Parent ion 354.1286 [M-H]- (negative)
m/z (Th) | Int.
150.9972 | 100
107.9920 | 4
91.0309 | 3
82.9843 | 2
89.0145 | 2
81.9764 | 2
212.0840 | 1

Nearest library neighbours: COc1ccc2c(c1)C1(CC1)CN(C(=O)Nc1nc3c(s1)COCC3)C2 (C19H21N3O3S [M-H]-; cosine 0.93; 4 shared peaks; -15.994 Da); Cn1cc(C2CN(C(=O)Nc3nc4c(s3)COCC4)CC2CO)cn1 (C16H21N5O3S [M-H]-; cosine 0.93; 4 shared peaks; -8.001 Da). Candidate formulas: C19H18F5N (-0.2 ppm), C19H21N3O2S (+1.2 ppm), C14H16F3N7O (-2.7 ppm), C11H25N5O4S2 (+3.0 ppm), C11H26ClN7S2 (-5.9 ppm); 72 CHNOPSFCl formulas within 10 ppm. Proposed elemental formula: C19H21N3O2S. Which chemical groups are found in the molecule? urea; benzene ring; thiazole. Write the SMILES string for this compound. O=C(Nc1nc2c(s1)COCC2)N1Cc2ccccc2C2(CCC2)C1. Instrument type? Bruker timsTOF Pro 2. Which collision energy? 60 eV. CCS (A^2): 193.9.
